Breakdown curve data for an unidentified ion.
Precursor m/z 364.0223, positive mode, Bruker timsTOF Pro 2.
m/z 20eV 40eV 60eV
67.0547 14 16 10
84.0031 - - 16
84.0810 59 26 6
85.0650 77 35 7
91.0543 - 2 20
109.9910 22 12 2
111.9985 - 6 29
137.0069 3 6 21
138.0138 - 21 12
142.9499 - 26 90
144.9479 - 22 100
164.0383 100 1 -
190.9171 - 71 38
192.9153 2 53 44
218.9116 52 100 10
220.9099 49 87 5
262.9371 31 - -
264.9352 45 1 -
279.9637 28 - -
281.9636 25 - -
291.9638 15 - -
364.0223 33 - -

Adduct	[M+H]+
Formula	C13H18BrNO4S
Name	5-bromo-2-ethoxy-N-[(oxolan-2-yl)methyl]benzene-1-sulfonamide
Smiles	CCOc1ccc(Br)cc1S(=O)(=O)NCC1CCCO1
